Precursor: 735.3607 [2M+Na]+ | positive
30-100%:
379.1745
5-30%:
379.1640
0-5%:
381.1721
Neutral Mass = 356.1848
Formula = C19H24N4O3
Instrument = Bruker timsTOF Pro 2
Collision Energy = 20 eV
Ccs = 258.8
